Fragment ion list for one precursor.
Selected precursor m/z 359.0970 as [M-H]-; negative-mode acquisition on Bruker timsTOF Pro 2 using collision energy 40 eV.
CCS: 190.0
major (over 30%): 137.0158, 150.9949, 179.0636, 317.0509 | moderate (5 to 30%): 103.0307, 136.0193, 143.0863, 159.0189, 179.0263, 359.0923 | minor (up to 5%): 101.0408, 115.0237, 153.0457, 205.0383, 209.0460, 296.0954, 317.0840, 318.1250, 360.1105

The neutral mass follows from [M-H]- as 359.0970 + 1.0073 = 360.1043 Da.
Mass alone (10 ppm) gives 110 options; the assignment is C19H18ClFN2O2, error +0.5 ppm, RDBE 11.
My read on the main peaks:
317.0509 C16H11ClFN2O2-, loss of C3H6
179.0636 C11H12Cl-, loss of C8H5FN2O2
179.0263 C8H4FN2O2-, loss of C11H13Cl
159.0189 C8H3N2O2-, loss of C11H14ClF
150.9949 C8H4ClO-, loss of C11H13FN2O
Cleavage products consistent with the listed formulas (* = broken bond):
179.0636 *C1(c2cccc(Cl)c2)CC(C)C1
179.0263 *C(=O)Nc1ccc(F)c(C(N)=O)c1
159.0189 *C(=O)Nc1ccc(*)c(C(N)=O)c1
Identified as 5-[1-(3-chlorophenyl)-3-methylcyclobutaneamido]-2-fluorobenzamide (C19H18ClFN2O2); SMILES: CC1CC(C(=O)Nc2ccc(F)c(C(N)=O)c2)(c2cccc(Cl)c2)C1
